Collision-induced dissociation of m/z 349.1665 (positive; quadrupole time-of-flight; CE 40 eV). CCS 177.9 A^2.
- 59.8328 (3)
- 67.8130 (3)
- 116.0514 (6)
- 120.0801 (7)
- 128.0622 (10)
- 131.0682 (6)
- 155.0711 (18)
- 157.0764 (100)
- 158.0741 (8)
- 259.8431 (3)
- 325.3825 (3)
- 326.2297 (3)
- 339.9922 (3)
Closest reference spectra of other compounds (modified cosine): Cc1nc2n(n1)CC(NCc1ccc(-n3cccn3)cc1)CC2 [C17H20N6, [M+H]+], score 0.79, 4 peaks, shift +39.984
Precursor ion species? [M+H]+
Neutral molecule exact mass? 348.1586
Deduce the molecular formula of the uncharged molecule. C20H20N4O2
Structure, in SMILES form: CNC(=O)C1CN(Cc2ccn(-c3ccccc3)n2)c2ccccc2O1
